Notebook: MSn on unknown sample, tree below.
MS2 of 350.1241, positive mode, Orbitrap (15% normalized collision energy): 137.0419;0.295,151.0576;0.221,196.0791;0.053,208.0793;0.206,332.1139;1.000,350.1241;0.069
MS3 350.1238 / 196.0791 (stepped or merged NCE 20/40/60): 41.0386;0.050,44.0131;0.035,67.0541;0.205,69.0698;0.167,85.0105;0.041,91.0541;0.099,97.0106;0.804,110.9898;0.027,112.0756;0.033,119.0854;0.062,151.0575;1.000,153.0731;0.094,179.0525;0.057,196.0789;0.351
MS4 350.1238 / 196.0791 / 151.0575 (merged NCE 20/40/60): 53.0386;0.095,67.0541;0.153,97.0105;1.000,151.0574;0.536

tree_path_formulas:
C18H24NO2S2+, minus C8H10OS gives C10H14NOS+, minus CH3NO gives C9H11S+
{"adduct": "[M+H]+", "formula": "C18H23NO2S2", "smiles": "s1ccc(CC(C)(O)CNC(=O)C2(c3cccs3)CCCC2)c1"}
